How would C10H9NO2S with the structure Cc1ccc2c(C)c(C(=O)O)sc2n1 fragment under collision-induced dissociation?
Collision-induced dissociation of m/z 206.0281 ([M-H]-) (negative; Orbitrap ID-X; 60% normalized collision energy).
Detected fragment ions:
162.038;78 = C9H8NS-
161.030;44 = C9H7NS-
160.022;15 = C9H6NS-
147.014;21 = C8H5NS-
130.066;51
116.050;100
92.014;21
70.996;10
57.975;70
